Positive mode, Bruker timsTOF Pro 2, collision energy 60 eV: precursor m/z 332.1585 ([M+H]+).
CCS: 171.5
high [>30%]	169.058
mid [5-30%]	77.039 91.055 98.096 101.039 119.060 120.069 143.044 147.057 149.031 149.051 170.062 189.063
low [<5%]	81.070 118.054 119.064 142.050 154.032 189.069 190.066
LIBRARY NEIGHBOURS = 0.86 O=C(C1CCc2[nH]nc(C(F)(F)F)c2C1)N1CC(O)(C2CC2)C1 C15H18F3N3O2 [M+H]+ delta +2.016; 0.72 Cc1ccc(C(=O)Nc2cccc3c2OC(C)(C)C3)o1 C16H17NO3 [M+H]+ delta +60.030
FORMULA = C15H20F3N3O2
FRAGMENTS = 189.063 C8H8F3N2+, 149.051 C8H6FN2+, 149.031 C5H4F3N2+, 119.060 C7H7N2+, 98.096 C6H12N+
SMILES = O=C(C1CCc2[nH]nc(C(F)(F)F)c2C1)N1CCCC(O)CC1
